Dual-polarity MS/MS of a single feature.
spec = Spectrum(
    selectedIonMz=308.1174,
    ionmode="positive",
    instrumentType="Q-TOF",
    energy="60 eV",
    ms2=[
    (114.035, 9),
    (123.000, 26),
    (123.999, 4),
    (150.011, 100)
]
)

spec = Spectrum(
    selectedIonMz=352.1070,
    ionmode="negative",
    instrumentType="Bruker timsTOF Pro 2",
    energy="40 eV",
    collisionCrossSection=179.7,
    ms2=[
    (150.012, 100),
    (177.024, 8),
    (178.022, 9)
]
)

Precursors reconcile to 307.1101 from 308.1174 as [M+H]+, 307.1088 from 352.1070 as [M+HCOO]-.
Formula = C15H18ClN3O2
Fragments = from the [M+H]+ precursor, 150.011 C8H5ClN+, 123.000 C7H4Cl+, 114.035 C8H4N+
Smiles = N#Cc1cc(Cl)ccc1CN1CCCC(O)(CC(N)=O)C1
